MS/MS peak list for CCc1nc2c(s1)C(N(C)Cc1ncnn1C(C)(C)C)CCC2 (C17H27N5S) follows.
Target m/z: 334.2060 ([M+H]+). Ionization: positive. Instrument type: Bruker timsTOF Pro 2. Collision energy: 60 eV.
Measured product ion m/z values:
67.054: 9;
70.040: 14;
70.064: 6;
73.012: 6;
77.039: 44;
82.040: 18;
82.065: 17;
85.011: 8;
94.066: 20;
97.010: 4;
110.073: 12;
111.027: 100;
126.038: 14;
127.045: 5;
151.046: 12;
151.098: 11;
152.053: 7;
164.053: 17;
166.069: 56;
181.081: 7
Collision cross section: 177.8
